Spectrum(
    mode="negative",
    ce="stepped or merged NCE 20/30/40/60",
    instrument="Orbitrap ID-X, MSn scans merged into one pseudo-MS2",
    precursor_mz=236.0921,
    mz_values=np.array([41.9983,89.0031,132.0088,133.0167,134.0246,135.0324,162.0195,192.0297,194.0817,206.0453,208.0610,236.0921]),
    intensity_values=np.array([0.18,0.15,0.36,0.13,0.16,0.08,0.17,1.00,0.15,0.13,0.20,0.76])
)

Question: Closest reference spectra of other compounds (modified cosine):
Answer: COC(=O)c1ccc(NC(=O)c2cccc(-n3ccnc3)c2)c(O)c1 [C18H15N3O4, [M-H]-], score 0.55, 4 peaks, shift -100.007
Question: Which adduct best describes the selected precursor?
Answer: [M-H]-
Question: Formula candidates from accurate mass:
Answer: C6H16N5O3P (+1.3 ppm), C10H17F2NOS (-2.2 ppm), C12H15NO4 (-3.1 ppm); 5 CHNOPSFCl formulas within 5 ppm
Question: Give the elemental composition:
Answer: C12H15NO4
Question: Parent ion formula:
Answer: C12H14NO4-
Question: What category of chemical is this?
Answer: Benzenoids > Benzene and substituted derivatives > Benzoic acids and derivatives
Question: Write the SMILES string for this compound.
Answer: CCOc1cc(NC(C)=O)ccc1C(=O)OC
Question: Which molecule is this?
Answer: Ethopabate
